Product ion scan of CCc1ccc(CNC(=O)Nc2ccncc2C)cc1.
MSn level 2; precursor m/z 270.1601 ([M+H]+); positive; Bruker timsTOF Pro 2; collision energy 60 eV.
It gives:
mz <- c(109.076, 108.069, 135.056, 92.050, 93.045, 94.053, 82.065, 91.055, 80.050, 107.061, 104.062, 67.042, 119.024)
intensity <- c(1.00, 0.17, 0.14, 0.13, 0.10, 0.06, 0.05, 0.05, 0.04, 0.04, 0.02, 0.02, 0.02)
Collision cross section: 168.1
